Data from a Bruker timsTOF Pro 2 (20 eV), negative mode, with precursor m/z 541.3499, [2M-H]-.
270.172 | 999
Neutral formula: C14H25NO4. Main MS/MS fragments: 270.172 C14H24NO4-.
